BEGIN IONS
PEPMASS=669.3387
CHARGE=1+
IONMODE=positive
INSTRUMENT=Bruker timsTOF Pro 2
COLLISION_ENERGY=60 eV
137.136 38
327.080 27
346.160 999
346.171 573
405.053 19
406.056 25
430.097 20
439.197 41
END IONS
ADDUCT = [2M+Na]+
FORMULA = C18H21N5O
RDBE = 11
